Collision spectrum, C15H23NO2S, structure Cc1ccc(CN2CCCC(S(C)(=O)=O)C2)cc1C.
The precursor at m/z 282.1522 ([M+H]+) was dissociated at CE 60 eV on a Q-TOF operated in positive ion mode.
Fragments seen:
77.040 (21, C6H5+), 79.055 (8, C6H7+), 91.055 (87, C7H7+), 93.071 (5, C7H9+), 103.055 (22, C8H7+), 104.063 (28, C8H8+), 115.055 (11, C9H7+), 117.071 (22, C9H9+), 119.086 (100, C9H11+)
CCS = 169.7
